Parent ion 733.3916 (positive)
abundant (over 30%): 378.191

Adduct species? [2M+Na]+
Determine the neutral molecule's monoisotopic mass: 355.2008
Deduce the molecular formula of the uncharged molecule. C19H25N5O2
Which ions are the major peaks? 378.191 C19H25N5NaO2+
Instrument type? Bruker timsTOF Pro 2
Energy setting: 40 eV
CCS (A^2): 274.8
